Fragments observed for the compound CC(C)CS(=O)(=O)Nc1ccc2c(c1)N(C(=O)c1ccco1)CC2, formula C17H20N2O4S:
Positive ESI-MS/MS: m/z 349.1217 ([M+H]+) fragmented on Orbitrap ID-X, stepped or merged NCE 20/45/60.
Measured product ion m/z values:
57.070	3	C4H9+
95.012	52	C5H3O2+
131.060	4	C8H7N2+
133.076	5	C8H9N2+
134.084	4	C8H10N2+
143.060	2	C9H7N2+
154.065	3	C11H8N+
161.071	7	C9H9N2O+
171.092	13	C11H11N2+
199.086	27	C12H11N2O+
227.081	20	C13H11N2O2+
228.089	14	C13H12N2O2+
229.097	7	C13H13N2O2+
275.049	3	C13H11N2O3S+
299.106	3
349.121	100	C17H21N2O4S+
